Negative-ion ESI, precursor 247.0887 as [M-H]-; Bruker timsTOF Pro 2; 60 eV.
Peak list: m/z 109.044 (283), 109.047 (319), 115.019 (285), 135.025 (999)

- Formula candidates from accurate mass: C13H13FN2O2 (-0.5 ppm), C16H12N2O (+4.1 ppm), C8H16N4O3S (+6.7 ppm), C13H16N2OS (-9.5 ppm), C7H15F3N2O4 (-9.7 ppm); 18 CHNOPSFCl formulas within 10 ppm
- Molecular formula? C13H13FN2O2
- Double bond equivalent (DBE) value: 8
- Exam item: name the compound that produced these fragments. N-(3,5-dimethyl-1,2-oxazol-4-yl)-2-(2-fluorophenyl)acetamide
- Deduced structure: Cc1noc(C)c1NC(=O)Cc1ccccc1F
